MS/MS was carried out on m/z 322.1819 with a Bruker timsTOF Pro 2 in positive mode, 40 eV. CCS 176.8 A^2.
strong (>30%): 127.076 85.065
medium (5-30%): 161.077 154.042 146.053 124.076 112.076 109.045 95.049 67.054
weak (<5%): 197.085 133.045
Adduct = [M+H]+
Formula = C18H24FNO3
Smiles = COCCC1(C(=O)NCC2CCOC2c2ccc(F)cc2)CC1
